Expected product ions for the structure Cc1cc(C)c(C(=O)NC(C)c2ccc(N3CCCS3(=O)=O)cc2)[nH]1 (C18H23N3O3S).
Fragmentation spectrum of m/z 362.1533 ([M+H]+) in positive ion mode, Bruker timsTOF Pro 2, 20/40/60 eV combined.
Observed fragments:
mz = [104.0500, 104.0627, 117.0578, 122.0610, 132.0817, 158.0972, 160.1127, 224.0746]
height = [25, 31, 28, 86, 200, 33, 24, 999]
ion = ["C7H6N+", "C8H8+", "C8H7N+", "C7H8NO+", "C9H10N+", "C11H12N+", "C11H14N+", "C11H14NO2S+"]
